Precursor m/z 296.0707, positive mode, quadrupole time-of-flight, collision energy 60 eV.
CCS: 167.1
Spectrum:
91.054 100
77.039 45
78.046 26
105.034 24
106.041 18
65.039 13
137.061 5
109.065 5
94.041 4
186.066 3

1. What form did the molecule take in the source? [M+H]+
2. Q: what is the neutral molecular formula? C12H13N3O4S
3. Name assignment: N-(6-hydroxypyridazin-3-yl)-4-methoxy-3-methylbenzene-1-sulfonamide
4. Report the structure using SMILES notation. Cc1cc(S(=O)(=O)Nc2ccc(O)nn2)ccc1OC
